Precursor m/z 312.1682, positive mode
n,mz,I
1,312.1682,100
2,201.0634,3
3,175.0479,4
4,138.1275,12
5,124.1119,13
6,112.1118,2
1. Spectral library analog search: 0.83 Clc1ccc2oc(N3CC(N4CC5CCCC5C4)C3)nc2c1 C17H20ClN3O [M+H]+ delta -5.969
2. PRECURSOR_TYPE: [M+H]+
3. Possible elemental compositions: C16H20F3N3 (0.0 ppm), C14H17N9 (+0.7 ppm), C12H26ClN3O4 (-0.8 ppm), C10H22FN5O5 (+1.4 ppm), C11H26FN5S2 (-1.4 ppm); 9 CHNOPSFCl formulas within 5 ppm
4. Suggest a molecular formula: C16H20F3N3
5. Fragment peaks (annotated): 201.0634 C9H8F3N2+, 175.0479 C7H6F3N2+, 138.1275 C9H16N+, 124.1119 C8H14N+
6. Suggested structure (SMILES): FC(F)(F)c1cc(N2CC(N3CC4CCCC4C3)C2)ccn1
7. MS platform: Orbitrap ID-X
8. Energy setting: NCE 20
